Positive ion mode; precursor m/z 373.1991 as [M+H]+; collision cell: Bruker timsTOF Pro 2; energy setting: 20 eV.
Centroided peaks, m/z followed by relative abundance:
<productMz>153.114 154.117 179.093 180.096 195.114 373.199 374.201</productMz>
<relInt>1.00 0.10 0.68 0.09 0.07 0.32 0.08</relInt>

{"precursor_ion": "C18H25N6O3+", "formula": "C18H24N6O3", "rdbe": "10", "smiles": "c1(C)cc(NC(=O)NC2CCOC2c2ccc(OC)nc2)c(N(C)C)nn1"}
